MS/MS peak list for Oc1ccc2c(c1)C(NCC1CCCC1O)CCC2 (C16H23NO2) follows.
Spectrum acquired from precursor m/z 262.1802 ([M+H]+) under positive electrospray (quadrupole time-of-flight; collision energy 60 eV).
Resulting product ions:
(77.039; 27) (C6H5+);
(91.055; 53) (C7H7+);
(107.049; 100) (C7H7O+);
(119.086; 13) (C9H11+);
(128.062; 15) (C10H8+);
(131.049; 35) (C9H7O+);
(132.057; 53) (C9H8O+);
(147.081; 17) (C10H11O+)
Ion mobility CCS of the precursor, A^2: 165.0
